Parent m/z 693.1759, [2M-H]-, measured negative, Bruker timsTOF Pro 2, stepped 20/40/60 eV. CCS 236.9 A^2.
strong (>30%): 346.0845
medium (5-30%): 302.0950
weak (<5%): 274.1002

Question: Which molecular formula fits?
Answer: C16H14FN3O5
Question: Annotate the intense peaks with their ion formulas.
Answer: 346.0845 C16H13FN3O5-
